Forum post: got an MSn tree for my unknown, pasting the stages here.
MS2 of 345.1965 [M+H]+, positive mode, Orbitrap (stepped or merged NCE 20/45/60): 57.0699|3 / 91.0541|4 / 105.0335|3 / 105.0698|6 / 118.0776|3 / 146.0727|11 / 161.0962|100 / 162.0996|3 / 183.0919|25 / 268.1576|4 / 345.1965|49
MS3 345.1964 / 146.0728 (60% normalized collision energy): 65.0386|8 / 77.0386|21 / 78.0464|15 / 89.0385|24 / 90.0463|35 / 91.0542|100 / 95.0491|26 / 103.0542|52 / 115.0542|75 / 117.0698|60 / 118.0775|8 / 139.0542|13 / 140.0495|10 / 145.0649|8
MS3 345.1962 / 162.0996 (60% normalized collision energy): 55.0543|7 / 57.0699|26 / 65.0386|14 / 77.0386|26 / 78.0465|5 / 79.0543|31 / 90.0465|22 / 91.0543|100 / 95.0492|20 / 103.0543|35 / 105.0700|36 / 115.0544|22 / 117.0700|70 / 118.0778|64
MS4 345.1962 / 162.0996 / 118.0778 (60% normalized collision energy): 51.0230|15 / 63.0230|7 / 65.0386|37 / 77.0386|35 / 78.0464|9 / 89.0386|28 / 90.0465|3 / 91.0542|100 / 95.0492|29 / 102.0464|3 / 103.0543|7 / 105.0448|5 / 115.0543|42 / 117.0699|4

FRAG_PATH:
C23H25N2O+, minus C13H15N2 gives C10H10O+
{"formula": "C23H24N2O", "smiles": "CC(C)(C)c1ccc(C(=O)Nc2ccc(Nc3ccccc3)cc2)cc1"}
